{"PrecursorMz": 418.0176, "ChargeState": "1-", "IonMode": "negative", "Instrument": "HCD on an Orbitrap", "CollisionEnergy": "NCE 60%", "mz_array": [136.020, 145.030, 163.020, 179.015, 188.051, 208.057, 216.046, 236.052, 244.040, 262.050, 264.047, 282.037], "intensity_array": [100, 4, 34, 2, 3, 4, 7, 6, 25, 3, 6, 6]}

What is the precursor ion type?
[M-H]-
Neutral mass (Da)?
419.0251
Seeing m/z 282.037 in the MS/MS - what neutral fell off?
CH3F3O2S
State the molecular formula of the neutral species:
C17H10F5NO4S
What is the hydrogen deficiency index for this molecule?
11
Suggested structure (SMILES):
N#Cc1cc(F)cc(Oc2ccc(S(=O)(=O)C(F)F)c3c2CC(F)(F)C3O)c1
Known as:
(Rac)-PT2399
